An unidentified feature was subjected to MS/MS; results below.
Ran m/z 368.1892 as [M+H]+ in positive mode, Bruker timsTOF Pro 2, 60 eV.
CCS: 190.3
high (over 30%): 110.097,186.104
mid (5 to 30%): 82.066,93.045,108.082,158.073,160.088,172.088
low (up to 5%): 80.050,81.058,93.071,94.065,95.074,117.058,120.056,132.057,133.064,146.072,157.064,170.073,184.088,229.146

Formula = C20H22FN5O
Smiles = CC(C(=O)Nc1cccc(F)c1)N1CCC(c2nnc3ccccn23)CC1
Name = N-(3-fluorophenyl)-2-(4-{[1,2,4]triazolo[4,3-a]pyridin-3-yl}piperidin-1-yl)propanamide
